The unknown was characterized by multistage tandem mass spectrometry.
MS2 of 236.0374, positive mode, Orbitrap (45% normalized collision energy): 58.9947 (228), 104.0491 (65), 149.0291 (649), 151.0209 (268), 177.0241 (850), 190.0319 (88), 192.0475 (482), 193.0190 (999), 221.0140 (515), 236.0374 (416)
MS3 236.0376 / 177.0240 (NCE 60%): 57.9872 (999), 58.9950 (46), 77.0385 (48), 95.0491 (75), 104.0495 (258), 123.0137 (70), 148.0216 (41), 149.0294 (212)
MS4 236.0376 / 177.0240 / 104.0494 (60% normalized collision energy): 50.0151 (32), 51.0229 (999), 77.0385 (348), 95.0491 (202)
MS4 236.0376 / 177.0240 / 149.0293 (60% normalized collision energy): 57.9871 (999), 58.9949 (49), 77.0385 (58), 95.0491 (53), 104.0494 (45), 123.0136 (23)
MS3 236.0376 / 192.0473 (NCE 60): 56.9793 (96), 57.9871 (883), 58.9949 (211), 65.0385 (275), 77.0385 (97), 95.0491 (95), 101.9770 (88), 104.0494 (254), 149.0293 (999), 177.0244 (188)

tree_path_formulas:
C11H10NO3S+, minus C2H3O2 gives C9H7NOS+, minus CO gives C8H7NS+
C11H10NO3S+, minus CO2 gives C10H10NOS+
1. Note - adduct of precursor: [M+H]+
2. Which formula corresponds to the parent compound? C11H9NO3S
3. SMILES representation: COc1ccc(-c2ncc(C(=O)O)s2)cc1
